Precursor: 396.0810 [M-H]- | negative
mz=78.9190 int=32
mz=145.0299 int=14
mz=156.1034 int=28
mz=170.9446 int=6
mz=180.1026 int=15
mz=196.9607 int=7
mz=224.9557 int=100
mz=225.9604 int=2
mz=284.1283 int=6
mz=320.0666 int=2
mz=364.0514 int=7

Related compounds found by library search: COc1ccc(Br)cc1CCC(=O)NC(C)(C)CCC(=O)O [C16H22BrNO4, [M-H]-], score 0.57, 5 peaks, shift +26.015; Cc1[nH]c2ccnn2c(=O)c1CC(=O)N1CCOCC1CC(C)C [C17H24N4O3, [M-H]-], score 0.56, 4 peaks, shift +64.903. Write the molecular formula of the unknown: C18H24BrNO4. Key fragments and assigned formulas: 224.9557 C9H6BrO2-, 196.9607 C8H6BrO-, 180.1026 C10H14NO2-, 156.1034 C8H14NO2-, 78.9190 Br-. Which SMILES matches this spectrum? COc1ccc(Br)cc1CCC(=O)N1CCCC(CCC(=O)O)C1. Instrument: Bruker timsTOF Pro 2. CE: 40 eV. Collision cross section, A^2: 190.8.
